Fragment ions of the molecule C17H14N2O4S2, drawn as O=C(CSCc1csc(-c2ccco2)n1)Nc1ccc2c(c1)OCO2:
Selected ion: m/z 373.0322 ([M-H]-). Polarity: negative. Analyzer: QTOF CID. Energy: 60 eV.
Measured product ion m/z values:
tall | 95.015 / 107.037 / 108.046 / 134.024 / 136.040
medium | 65.998 / 71.967 / 78.034 / 90.035 / 93.033 / 94.029 / 100.953 / 108.051 / 148.041
short | 106.030 / 106.032
CCS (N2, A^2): 191.8
